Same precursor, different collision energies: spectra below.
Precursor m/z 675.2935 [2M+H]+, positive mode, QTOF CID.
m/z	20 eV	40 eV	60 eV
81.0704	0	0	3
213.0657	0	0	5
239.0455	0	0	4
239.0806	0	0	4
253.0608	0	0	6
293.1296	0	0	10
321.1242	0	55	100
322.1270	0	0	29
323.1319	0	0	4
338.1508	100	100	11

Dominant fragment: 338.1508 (C19H20N3O3+) at low energy, 321.1242 (C19H17N2O3+) at high energy.
Top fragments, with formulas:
338.1508 C19H20N3O3+, 321.1242 C19H17N2O3+, 293.1296 C18H17N2O2+
Deduce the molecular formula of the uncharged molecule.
C19H19N3O3
Assigned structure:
NC(=O)c1cccc(Oc2ccc(NC(=O)C3CC3C3CC3)cn2)c1
Identify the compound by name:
N-[6-(3-carbamoylphenoxy)pyridin-3-yl]-[1,1'-bi(cyclopropane)]-2-carboxamide
